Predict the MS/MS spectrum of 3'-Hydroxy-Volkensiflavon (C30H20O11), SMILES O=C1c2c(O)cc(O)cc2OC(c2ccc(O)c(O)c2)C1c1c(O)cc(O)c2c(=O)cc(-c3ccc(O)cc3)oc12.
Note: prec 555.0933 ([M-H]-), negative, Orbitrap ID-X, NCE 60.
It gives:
Mz 57.0345 Int 39 | Mz 65.0032 Int 15 | Mz 107.0139 Int 21 | Mz 125.0245 Int 100 | Mz 133.0296 Int 92 | Mz 151.0037 Int 28 | Mz 201.0190 Int 15 | Mz 223.0395 Int 14 | Mz 265.0496 Int 14 | Mz 267.0290 Int 41 | Mz 293.0446 Int 16 | Mz 295.0234 Int 70 | Mz 357.0750 Int 15 | Mz 401.0649 Int 50 | Mz 403.0807 Int 15 | Mz 429.0598 Int 30
